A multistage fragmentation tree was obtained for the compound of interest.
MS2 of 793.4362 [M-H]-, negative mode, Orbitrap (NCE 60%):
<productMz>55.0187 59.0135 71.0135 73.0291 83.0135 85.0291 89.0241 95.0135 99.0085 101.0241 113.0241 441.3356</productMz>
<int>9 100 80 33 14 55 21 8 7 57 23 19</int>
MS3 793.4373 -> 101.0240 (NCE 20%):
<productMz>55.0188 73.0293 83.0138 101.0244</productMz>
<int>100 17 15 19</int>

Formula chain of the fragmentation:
C42H65O14- -(C38H60O11)-> C4H5O3-
Which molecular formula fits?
C42H66O14
What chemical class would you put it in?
Lipids and lipid-like molecules > Prenol lipids > Terpene glycosides
Structure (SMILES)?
CC1CCC2(C(=O)O)CCC3(C(=O)O)C(=CCC4C5(C)CCC(OC6OC(C)C(OC7OC(CO)C(O)C(O)C7O)C(O)C6O)C(C)(C)C5CCC43C)C2C1C
